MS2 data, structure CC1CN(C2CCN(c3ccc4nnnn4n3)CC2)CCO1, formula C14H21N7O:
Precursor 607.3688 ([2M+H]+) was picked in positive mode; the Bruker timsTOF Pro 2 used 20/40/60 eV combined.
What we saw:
high, >30%:
304.1896
mid, 5-30%:
121.0773; 149.1083
low, <5%:
94.0661; 95.0614; 140.1078; 154.1237; 166.1233; 175.0992
Ion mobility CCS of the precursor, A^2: 246.2
